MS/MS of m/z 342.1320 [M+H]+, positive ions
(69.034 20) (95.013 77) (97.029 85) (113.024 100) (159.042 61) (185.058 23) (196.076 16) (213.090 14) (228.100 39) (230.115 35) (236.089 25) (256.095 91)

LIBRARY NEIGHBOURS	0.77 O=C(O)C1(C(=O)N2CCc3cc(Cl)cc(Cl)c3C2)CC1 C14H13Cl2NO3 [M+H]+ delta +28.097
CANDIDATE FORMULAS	C17H18F3NO3 (+2.5 ppm), C17H21F2NO2S (-4.1 ppm), C11H20F5NO5 (-4.2 ppm), C16H20FNO6 (-8.0 ppm), C12H17ClFN9 (-9.5 ppm); 59 CHNOPSFCl formulas within 10 ppm
FORMULA	C17H18F3NO3
FRAGMENTS	256.095 C13H13F3NO+; 159.042 C8H6F3+; 113.024 C5H5O3+
GROUPS	carboxylic acid; amide; benzene ring; piperidine; trifluoromethyl
SMILES	c1ccc(C(F)(F)F)cc1C1CCCN(C(=O)C2(C(=O)O)CC2)C1
INSTRUMENT	Bruker timsTOF Pro 2
COLLISION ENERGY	40 eV
CCS	176.6
